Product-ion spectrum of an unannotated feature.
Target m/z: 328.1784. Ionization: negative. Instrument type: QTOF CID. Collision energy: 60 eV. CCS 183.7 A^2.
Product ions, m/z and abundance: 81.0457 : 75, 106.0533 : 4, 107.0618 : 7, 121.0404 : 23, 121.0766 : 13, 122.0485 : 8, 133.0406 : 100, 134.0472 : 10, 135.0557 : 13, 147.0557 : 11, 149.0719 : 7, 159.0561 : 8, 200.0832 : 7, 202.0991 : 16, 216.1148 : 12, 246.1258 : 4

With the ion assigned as [M-H]-, the free molecule has mass 328.1784 + 1.0073 = 329.1857.
26 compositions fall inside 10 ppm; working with C17H23N5O2 (+1.5 ppm; RDBE 9).
Major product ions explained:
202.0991 C11H12N3O-, loss of C6H10N2O
133.0406 C7H5N2O-, loss of C10H17N3O
121.0766 C7H9N2-, loss of C10H13N3O2
121.0404 C6H5N2O-, loss of C11H17N3O
81.0457 C4H5N2-, loss of C13H17N3O2
Fragment-to-structure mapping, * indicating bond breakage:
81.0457 *n1cc(C)cn1
With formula C17H23N5O2, the structure that explains the spectrum is Cc1cnn(C2CCN(C(=O)c3c[nH]nc3C3CCOCC3)C2)c1.
Positional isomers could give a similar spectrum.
